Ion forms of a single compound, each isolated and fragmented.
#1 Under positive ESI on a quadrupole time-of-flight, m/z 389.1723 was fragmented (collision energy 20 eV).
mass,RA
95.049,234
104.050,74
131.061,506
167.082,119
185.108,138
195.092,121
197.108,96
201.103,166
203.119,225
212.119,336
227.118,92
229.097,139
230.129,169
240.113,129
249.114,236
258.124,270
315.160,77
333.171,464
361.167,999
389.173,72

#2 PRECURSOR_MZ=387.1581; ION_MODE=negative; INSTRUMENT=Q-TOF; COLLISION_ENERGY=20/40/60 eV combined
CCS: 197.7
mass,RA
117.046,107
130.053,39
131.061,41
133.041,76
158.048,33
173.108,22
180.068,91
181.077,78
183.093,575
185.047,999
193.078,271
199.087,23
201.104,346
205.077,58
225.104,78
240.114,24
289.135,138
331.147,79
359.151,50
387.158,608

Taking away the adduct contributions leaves 388.1650 from 389.1723 as [M+H]+, 388.1654 from 387.1581 as [M-H]-.
Molecular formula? C21H20N6O2
For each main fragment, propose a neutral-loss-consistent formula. from the [M+H]+ precursor, 229.097 C13H13N2O2+, 203.119 C12H15N2O+, 201.103 C12H13N2O+, 131.061 C8H7N2+, 95.049 C6H7O+
Give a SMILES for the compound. O=C(Cn1nnc(-c2ccccc2)n1)N1c2ccccc2NC(=O)C12CCCC2
